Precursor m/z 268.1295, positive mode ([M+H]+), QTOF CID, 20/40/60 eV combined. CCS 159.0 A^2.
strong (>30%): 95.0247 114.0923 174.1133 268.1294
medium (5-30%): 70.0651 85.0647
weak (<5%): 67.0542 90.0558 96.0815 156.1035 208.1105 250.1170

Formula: C12H17N3O4
Groups: carboxylic acid, amide, pyrazole
Smiles: O=C(O)CCN(CC1CCCO1)C(=O)c1cn[nH]c1
